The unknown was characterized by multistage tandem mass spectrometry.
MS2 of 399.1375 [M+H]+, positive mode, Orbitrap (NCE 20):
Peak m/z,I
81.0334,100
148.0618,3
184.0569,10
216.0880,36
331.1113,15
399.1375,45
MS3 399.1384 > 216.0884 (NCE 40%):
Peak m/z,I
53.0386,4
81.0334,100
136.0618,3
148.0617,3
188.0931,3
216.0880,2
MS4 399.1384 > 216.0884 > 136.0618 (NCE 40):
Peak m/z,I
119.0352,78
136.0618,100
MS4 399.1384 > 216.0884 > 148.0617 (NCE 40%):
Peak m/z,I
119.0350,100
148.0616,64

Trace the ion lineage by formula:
C19H17F2N6O2+ -(C9H7F2NO)-> C10H10N5O+ -(C5H4O)-> C5H6N5+
C19H17F2N6O2+ -(C9H7F2NO)-> C10H10N5O+ -(C4H4O)-> C6H6N5+
Formula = C19H16F2N6O2
Smiles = o1cccc1CNc1ncnc2c1cnn2CCNC(=O)c1ccc(F)cc1F
